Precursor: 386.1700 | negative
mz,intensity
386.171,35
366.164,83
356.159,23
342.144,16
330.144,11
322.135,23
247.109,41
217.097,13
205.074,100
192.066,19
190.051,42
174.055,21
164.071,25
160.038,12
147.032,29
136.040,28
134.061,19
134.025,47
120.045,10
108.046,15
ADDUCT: [M-H]-
NEUTRAL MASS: 387.1770
CANDIDATE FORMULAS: C18H24F3N3O3 (+0.8 ppm), C15H34ClN3O2S2 (-2.1 ppm), C14H26N7O4P (-2.9 ppm), C18H27F2N3O2S (-5.0 ppm); 80 CHNOPSFCl formulas within 10 ppm
FORMULA: C18H24F3N3O3
RDBE: 7
SMILES: O=C(CN1CCCN(CC(F)(F)F)CC1)Nc1ccc2c(c1)OCCCO2
INSTRUMENT: Bruker timsTOF Pro 2
COLLISION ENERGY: 40 eV
CCS: 195.4
